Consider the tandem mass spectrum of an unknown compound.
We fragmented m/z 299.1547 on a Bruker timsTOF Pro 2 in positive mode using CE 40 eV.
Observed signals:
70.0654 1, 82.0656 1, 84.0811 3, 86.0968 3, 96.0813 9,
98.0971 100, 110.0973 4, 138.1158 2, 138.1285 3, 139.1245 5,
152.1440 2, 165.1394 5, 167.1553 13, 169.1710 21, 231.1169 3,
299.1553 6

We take [M+H]+, so the intact neutral weighs 299.1547 - 1.0073 = 298.1474 Da.
28 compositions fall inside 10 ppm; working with C13H22N4O2S (+3.6 ppm; RDBE 5).
What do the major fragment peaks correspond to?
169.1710 C10H21N2+, loss of C3H2N2O2S
167.1553 C10H19N2+, loss of C3H4N2O2S
165.1394 C10H17N2+, loss of C3H6N2O2S
98.0971 C6H12N+, loss of C7H11N3O2S
96.0813 C6H10N+, loss of C7H13N3O2S
Observed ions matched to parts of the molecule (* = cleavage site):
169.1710 *N1CC2CCCCN2CC1CC
167.1553 *N1CC2CCCCN2CC1CC
165.1394 *N1CC2CCCCN2CC1CC
Answer: C13H22N4O2S, CCC1CN2CCCCC2CN1S(=O)(=O)c1ncc[nH]1
